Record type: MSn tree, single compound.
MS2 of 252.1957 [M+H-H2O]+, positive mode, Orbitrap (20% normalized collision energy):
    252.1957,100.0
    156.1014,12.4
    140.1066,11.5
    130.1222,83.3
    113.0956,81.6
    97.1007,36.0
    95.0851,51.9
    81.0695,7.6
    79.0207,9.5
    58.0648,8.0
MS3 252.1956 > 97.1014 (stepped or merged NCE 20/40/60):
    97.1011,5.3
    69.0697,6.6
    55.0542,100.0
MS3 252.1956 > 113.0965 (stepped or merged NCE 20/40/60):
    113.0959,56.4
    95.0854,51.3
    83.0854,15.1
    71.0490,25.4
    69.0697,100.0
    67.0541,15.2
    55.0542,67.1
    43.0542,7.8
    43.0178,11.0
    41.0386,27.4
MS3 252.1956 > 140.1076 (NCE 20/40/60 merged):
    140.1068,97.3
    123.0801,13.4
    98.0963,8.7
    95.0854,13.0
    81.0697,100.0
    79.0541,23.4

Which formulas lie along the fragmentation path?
C15H26NO2+ -(C8H13NO2)-> C7H13+
C15H26NO2+ -(C8H13NO)-> C7H13O+
C15H26NO2+ -(C7H12O)-> C8H14NO+
Chemical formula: C15H27NO3
Putative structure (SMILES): C1COCCC1C(C)NC(=O)CC1(O)CCCCC1
